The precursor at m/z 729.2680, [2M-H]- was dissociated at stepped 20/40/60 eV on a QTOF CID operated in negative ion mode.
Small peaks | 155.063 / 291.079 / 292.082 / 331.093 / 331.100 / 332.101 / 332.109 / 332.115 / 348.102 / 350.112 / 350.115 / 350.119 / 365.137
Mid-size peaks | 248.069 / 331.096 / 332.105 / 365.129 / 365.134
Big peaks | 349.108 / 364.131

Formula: C20H19N3O4
Smiles: COc1ccc(O)cc1C(=O)N1Cc2ccccc2CC1c1nnc(C)o1
Name: 4-methoxy-3-[3-(5-methyl-1,3,4-oxadiazol-2-yl)-1,2,3,4-tetrahydroisoquinoline-2-carbonyl]phenol
